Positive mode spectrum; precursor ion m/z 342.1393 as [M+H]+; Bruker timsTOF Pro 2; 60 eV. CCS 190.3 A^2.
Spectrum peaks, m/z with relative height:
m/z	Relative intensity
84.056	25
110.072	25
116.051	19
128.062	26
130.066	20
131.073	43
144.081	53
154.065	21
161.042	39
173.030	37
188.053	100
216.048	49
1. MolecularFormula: C17H19N5OS
2. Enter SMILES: Cc1ccc(-c2nc(C(=O)NC(C)c3nncn3C)cs2)c(C)c1
